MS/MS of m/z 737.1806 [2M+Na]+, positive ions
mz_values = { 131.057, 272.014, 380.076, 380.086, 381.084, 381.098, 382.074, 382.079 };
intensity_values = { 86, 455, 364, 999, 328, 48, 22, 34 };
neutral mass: 357.0947
formula: C18H16FN3O2S
smiles: c1cc(F)ccc1-c1c(C)sc(=O)n1CC(=O)Nc1ncccc1C
instrument: Bruker timsTOF Pro 2
collision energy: 60 eV
ccs: 264.3
